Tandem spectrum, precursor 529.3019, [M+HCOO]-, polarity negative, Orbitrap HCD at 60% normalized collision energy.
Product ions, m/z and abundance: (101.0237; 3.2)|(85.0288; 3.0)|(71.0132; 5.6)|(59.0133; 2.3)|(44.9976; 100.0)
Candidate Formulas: C26H44O8 (+0.2 ppm), C19H44N6O6S (-1.3 ppm), C25H48ClF2O2P (-2.4 ppm), C24H50Cl2N2OS (+3.3 ppm), C24H49FO4S2 (-4.0 ppm); 48 CHNOPSFCl formulas within 5 ppm
Formula: C26H44O8
Fragments: 71.0132 C3H3O2-; 44.9976 CHO2-
Class: Lipids and lipid-like molecules / Prenol lipids
Np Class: Terpenoids / Diterpenoids / Pimarane and Isopimarane diterpenoids
Groups: alcohol; glycoside
Name: Darutoside
Smiles: CC1(C(O)CO)C=C2CCC3C(C)(C)C(OC4OC(CO)C(O)C(O)C4O)CCC3(C)C2CC1
Main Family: Asteraceae
